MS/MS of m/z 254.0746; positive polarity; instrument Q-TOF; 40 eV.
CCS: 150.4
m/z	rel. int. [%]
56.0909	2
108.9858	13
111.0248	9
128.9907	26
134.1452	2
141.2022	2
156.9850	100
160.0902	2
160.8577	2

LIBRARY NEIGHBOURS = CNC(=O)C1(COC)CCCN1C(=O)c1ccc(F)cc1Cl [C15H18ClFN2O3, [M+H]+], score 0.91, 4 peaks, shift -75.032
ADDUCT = [M+H-NH3]+
CANDIDATE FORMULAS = C13H16ClFN2O (+1.3 ppm), C13H18O4S (+4.8 ppm), C16H15ClN2 (+5.5 ppm), C8H16F2N4O2S (-8.6 ppm); 27 CHNOPSFCl formulas within 10 ppm
FORMULA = C13H16ClFN2O
FRAGMENTS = 156.9850 C7H3ClFO+, 128.9907 C6H3ClF+
SMILES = CC1C(N)CCCN1C(=O)c1ccc(Cl)cc1F
